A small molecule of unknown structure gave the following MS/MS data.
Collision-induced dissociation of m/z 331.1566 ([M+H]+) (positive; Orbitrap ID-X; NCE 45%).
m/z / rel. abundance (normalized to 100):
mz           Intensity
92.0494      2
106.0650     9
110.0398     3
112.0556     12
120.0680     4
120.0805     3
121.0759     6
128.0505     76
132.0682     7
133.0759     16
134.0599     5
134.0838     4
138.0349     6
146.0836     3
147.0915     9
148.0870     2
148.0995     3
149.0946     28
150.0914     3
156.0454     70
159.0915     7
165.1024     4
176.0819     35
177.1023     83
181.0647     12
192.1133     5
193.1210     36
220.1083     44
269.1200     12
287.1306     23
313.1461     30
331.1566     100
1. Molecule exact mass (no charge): 330.1492
2. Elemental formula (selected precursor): C17H20FN4O2+
3. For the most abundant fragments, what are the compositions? 220.1083 C11H14N3O2+, 193.1210 C10H15N3O+, 177.1023 C10H13N2O+
4. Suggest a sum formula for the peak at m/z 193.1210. C10H15N3O+
5. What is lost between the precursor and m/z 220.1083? C6H6FN
6. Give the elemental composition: C17H19FN4O2
7. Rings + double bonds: 10
8. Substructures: amide; aniline nitrogen; pyridine; morpholine; aryl fluoride
9. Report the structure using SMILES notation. Cc1cc(F)cnc1C(=O)NCc1ccnc(N2CCOCC2)c1
